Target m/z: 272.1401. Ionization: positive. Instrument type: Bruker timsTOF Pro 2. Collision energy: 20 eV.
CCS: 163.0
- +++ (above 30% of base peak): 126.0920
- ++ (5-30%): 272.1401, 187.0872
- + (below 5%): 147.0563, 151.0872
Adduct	[M+H]+
Candidate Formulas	C7H19ClFN7O (+1.7 ppm), C15H17N3O2 (+2.8 ppm), C12H21ClF3N (+5.0 ppm), C9H19F2N3O4 (-5.7 ppm); 18 CHNOPSFCl formulas within 10 ppm
Formula	C15H17N3O2
Fragments	187.0872 C11H11N2O+; 126.0920 C7H12NO+
Smiles	CCC(c1nnc(-c2ccccc2)o1)N1CCCC1=O
